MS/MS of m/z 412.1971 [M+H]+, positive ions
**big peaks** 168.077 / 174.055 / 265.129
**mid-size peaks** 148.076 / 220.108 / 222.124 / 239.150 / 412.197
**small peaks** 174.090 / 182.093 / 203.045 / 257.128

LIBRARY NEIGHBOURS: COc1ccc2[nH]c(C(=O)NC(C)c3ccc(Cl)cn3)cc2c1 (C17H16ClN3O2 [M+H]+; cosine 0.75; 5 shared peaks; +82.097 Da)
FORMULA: C21H25N5O4
PRECURSOR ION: C21H26N5O4+
SMILES: [nH]1c(C(=O)NC2CCN(c3cn(C)c(=O)n(C)c3=O)CC2)cc2ccc(OC)cc12
INSTRUMENT: Orbitrap ID-X
COLLISION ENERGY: NCE 30
